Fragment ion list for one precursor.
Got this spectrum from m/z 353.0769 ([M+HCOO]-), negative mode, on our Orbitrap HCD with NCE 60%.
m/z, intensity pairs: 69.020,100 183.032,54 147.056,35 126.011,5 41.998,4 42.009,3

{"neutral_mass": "308.0789", "precursor_ion": "C13H14ClN6O4-", "fragments": "69.020 CHN4-; 41.998 CNO-", "diagnostic_ions": "41.998 = cyanate", "formula": "C12H13ClN6O2", "rdbe": "9", "groups": "amide; benzene ring; aryl chloride", "smiles": "CNC(=O)c1cc(NC(=O)CCn2cnnn2)ccc1Cl"}
